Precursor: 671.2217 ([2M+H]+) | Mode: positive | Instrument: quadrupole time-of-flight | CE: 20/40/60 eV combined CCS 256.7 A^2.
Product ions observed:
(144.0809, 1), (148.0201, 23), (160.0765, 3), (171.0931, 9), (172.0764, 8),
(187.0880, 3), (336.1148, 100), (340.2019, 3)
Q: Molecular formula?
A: C19H14FN3O2
Q: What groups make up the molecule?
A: amide; lactam; nitrile; benzene ring; pyrrolidine; aryl fluoride
Q: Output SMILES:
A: N#Cc1cc(C(=O)N2CCC3(C2)C(=O)Nc2ccccc23)ccc1F
Q: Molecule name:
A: 2-fluoro-5-({2-oxo-1,2-dihydrospiro[indole-3,3'-pyrrolidin]-1'-yl}carbonyl)benzonitrile
